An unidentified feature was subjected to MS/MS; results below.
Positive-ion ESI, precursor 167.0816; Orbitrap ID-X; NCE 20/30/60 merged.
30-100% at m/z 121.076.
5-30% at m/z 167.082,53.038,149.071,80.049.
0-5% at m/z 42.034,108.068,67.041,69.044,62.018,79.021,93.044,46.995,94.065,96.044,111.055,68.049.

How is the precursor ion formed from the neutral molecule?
[M+H]+
What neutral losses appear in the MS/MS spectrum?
H2O (water) to 149.071; CH2O2 (formic acid (or H2O + CO)) to 121.076
Molecular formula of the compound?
C8H10N2O2
Which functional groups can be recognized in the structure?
carboxylic acid; pyrimidine
What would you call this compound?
3-(2-methylpyrimidin-4-yl)propanoic acid
SMILES:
Cc1nccc(CCC(=O)O)n1
